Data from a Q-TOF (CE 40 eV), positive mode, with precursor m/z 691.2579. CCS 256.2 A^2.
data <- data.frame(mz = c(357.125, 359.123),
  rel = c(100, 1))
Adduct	[2M+Na]+
Neutral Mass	334.1351
Formula	C17H22N2O3S
Rdbe	8
